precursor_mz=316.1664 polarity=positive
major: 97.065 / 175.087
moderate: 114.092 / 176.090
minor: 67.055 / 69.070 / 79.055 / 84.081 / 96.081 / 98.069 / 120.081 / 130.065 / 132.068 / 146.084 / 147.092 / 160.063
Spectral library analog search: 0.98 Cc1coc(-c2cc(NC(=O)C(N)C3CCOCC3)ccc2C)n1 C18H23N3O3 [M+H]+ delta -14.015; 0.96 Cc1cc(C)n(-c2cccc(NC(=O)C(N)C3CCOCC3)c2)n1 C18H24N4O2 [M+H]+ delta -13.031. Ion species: [M+H]+. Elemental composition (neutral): C17H21N3O3. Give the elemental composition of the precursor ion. C17H22N3O3+. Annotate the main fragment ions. 175.087 C10H11N2O+, 114.092 C6H12NO+, 97.065 C6H9O+, 79.055 C6H7+, 67.055 C5H7+. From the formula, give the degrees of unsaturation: 9. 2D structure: Cc1ccc(NC(=O)C(N)C2CCOCC2)cc1-c1ncco1. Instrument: Bruker timsTOF Pro 2. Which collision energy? 40 eV. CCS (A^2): 178.8.
